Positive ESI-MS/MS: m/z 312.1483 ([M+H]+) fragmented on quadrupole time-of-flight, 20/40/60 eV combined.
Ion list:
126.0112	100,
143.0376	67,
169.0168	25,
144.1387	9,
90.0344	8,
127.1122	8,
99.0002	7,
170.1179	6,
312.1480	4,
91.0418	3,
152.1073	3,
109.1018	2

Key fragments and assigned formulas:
170.1179 C9H16NO2+; 169.0168 C7H6ClN2O+; 144.1387 C8H18NO+; 143.0376 C6H8ClN2+; 127.1122 C8H15O+; 126.0112 C6H5ClN+; 91.0418 C6H5N+; 90.0344 C6H4N+
Q: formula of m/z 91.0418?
C6H5N+
Formula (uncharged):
C15H22ClN3O2
Which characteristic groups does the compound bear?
urea, pyridine, aryl chloride
Candidate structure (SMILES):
O=C(NCCCC1CCCCO1)NCc1ccc(Cl)cn1
